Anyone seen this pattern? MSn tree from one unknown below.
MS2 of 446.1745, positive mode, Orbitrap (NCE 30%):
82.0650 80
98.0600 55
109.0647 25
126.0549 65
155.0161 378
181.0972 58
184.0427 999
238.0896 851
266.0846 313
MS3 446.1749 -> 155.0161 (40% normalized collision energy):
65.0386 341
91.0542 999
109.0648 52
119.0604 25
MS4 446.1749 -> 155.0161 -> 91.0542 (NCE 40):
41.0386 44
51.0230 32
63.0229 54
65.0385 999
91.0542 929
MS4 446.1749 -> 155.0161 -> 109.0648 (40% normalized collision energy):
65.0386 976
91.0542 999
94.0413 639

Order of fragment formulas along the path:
C22H28N3O5S+ -(C15H21N3O3)-> C7H7O2S+ -(O2S)-> C7H7+
Which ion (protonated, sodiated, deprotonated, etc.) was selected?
[M+H]+
Which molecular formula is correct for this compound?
C22H27N3O5S
Tentative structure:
CCOC(=O)Nc1ccc(NC(=O)C2CCN(S(=O)(=O)c3ccc(C)cc3)CC2)cc1
